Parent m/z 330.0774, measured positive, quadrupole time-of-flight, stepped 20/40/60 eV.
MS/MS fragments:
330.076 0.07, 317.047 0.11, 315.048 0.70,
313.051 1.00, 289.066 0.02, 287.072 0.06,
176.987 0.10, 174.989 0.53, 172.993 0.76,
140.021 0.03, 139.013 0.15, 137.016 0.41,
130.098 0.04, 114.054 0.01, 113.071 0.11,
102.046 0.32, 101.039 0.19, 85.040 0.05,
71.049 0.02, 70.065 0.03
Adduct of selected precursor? [M+H]+. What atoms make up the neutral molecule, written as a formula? C14H17Cl2N3O2. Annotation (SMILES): CC(C(=O)NC1CCN(C(N)=O)C1)c1ccc(Cl)c(Cl)c1.
